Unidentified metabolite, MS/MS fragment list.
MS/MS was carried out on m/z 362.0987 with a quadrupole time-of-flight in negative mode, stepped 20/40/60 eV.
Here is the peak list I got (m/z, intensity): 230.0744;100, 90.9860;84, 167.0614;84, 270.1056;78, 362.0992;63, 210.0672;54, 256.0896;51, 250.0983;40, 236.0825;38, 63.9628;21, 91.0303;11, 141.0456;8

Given [M-H]-, one obtains M = 362.0987 + 1.0073 = 363.1060 Da.
107 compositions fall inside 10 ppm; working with C17H18FN3O3S (+1.9 ppm; RDBE 10).
Identify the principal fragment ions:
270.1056 C15H13FN3O-, loss of C2H4O2S
256.0896 C14H11FN3O-, loss of C3H6O2S
250.0983 C15H12N3O-, loss of C2H5FO2S
230.0744 C12H9FN3O-, loss of C5H8O2S
210.0672 C12H8N3O-, loss of C5H9FO2S
167.0614 C11H7N2-, loss of C6H10FNO3S
90.9860 C2H3O2S-, loss of C15H14FN3O
Explained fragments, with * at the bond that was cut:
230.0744 *N(*)C(=O)c1cccnc1Nc1ccccc1F
167.0614 *c1ccccc1Nc1ncccc1*
On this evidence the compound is 4-{2-[(2-fluorophenyl)amino]pyridine-3-carbonyl}-2-methyl-1lambda6-thiomorpholine-1,1-dione (C17H18FN3O3S), SMILES CC1CN(C(=O)c2cccnc2Nc2ccccc2F)CCS1(=O)=O.
